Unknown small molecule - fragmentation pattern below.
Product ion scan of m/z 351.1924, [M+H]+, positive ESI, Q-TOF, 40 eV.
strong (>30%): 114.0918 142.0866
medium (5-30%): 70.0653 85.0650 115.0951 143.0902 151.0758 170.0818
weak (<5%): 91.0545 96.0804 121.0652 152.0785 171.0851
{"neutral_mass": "350.1842", "precursor_ion": "C18H27N2O5+", "formula": "C18H26N2O5", "smiles": "COc1cc(CN(C)C(=O)CN2CCCCC(O)C2=O)cc(OC)c1"}
